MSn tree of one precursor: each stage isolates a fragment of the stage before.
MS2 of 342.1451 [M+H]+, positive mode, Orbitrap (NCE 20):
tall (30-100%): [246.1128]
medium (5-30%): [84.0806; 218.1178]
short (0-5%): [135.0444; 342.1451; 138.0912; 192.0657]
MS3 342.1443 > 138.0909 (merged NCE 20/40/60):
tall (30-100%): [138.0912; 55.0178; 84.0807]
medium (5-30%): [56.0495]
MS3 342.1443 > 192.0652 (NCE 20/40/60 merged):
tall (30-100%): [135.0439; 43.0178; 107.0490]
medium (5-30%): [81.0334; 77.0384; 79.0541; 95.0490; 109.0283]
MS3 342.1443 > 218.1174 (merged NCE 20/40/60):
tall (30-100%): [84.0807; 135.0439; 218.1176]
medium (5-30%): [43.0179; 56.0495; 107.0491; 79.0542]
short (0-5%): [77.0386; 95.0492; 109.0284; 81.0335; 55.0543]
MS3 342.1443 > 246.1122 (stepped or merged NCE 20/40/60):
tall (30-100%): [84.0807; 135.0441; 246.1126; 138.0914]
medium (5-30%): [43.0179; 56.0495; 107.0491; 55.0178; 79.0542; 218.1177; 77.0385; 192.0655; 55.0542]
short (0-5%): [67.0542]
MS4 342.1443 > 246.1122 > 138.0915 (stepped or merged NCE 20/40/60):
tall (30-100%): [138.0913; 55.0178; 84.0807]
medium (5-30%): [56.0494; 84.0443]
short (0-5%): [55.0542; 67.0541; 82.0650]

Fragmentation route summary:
C18H20N3O4+ -(C10H8N2O3)-> C8H12NO+
C18H20N3O4+ -(C8H10N2O)-> C10H10NO3+
C18H20N3O4+ -(C5H4N2O2)-> C13H16NO2+
C18H20N3O4+ -(C4H4N2O)-> C14H16NO3+ -(C6H4O2)-> C8H12NO+
{"formula": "C18H19N3O4", "smiles": "O=C(C1COc2ccccc2O1)N1CCCC(Oc2cnccn2)C1"}
